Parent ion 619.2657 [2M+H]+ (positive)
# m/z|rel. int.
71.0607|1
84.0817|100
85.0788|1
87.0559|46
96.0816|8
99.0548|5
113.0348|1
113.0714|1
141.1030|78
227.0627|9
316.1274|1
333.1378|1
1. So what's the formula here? C15H17F2N3O2
2. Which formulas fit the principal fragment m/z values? 227.0627 C10H9F2N2O2+; 141.1030 C7H13N2O+; 99.0548 C4H7N2O+; 96.0816 C6H10N+; 87.0559 C3H7N2O+; 84.0817 C5H10N+
3. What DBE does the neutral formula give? 8
4. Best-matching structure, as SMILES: O=C1CN(C(=O)NCc2cc(F)ccc2F)CN1CC1CC1
5. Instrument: Bruker timsTOF Pro 2
6. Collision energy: 60 eV
7. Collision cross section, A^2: 241.1
